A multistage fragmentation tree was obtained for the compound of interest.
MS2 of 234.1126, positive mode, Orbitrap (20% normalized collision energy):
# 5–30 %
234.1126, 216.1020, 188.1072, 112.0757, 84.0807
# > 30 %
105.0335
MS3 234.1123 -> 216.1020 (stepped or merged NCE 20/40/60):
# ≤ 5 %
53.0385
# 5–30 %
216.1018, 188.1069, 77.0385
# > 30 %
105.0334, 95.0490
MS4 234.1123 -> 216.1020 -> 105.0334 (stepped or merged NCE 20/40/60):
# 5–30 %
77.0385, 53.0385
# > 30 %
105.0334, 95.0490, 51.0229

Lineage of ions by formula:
C13H16NO3+ -(H2O)-> C13H14NO2+ -(C6H9NO)-> C7H5O+
Adduct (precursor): [M+H]+
Elemental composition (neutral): C13H15NO3
Can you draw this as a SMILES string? O=C(O)C1CCCN(C(=O)c2ccccc2)C1
